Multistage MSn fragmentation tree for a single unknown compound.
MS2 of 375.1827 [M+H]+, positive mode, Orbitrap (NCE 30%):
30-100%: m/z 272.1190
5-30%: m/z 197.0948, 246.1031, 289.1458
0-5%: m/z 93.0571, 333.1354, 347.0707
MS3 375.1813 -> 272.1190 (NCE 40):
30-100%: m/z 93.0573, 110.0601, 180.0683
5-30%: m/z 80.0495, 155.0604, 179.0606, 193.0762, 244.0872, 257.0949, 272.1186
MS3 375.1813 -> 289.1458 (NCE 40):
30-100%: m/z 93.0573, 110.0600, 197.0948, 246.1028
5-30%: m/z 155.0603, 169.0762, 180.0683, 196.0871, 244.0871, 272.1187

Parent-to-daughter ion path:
C22H23N4O2+ -(C4H9NO2)-> C18H14N3+
C22H23N4O2+ -(C4H6O2)-> C18H17N4+
Formula: C22H22N4O2
Class: Indoles and derivatives / N-alkylindoles
Smiles: CC(C)OC(=O)NC1Cc2c(n(Cc3ccccn3)c3ccc(C#N)cc23)C1
